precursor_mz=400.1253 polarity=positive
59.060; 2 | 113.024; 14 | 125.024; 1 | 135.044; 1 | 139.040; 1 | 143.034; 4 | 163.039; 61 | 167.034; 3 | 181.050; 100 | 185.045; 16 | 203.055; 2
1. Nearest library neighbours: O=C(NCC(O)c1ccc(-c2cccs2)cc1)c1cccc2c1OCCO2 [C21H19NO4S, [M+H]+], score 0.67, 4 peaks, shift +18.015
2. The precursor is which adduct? [M+NH4]+
3. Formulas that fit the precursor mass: C11H19F5N4OS2 (-1.5 ppm), C14H21F2N2O4PS (-3.4 ppm), C17H18O10 (+3.9 ppm); 85 CHNOPSFCl formulas within 5 ppm
4. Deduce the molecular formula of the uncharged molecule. C17H18O10
5. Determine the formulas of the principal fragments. 185.045 C8H9O5+, 181.050 C9H9O4+, 167.034 C8H7O4+, 163.039 C9H7O3+, 143.034 C6H7O4+, 113.024 C5H5O3+
6. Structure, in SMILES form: C(=O)(O)C1=CC(O)C(OC(=O)C=Cc2ccc(O)c(O)c2)C(C(O)CO)O1
7. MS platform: Orbitrap ID-X
8. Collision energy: 20% (normalized)
